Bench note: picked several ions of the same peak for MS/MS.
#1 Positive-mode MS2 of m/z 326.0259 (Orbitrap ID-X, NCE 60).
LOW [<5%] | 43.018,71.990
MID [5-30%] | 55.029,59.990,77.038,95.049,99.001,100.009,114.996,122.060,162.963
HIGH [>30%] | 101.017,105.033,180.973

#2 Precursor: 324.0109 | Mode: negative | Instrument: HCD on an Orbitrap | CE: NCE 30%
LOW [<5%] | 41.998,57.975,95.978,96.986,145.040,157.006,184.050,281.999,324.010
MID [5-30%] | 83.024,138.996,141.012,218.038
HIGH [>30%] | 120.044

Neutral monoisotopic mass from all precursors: 325.0186 from 326.0259 as [M+H]+; 325.0182 from 324.0109 as [M-H]-.
{"formula": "C12H11N3O4S2", "fragments": "from the [M+H]+ precursor, 162.963 C3H3N2O2S2+; 105.033 C7H5O+; 101.017 C3H5N2S+; 99.001 C3H3N2S+; 77.038 C6H5+", "smiles": "CC(=O)Nc1ncc(S(=O)(=O)NC(=O)c2ccccc2)s1"}
